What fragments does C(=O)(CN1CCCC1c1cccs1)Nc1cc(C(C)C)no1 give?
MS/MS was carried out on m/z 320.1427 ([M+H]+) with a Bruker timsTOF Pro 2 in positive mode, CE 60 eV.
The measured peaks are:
strong (>30%): 97.0109 [C5H5S+]
medium (5-30%): 137.0424 [C8H9S+] 103.0546 91.0543 104.0619 77.0389 135.0265 [C8H7S+] 68.0130 [C3H2NO+] 122.0191 [C7H6S+] 109.0110 [C6H5S+] 111.0267 [C6H7S+] 93.0699 99.0072
weak (<5%): 68.0496 [C4H6N+]
Collision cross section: 179.7
